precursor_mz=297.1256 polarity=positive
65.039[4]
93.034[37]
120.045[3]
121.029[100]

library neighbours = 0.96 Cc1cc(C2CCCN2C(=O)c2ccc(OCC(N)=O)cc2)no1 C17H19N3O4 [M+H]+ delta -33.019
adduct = [M+H]+
formula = C14H17FN2O4
smiles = NC(=O)COc1ccc(C(=O)N2CC(F)CC2CO)cc1
instrument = Bruker timsTOF Pro 2
collision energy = 60 eV
ccs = 171.7
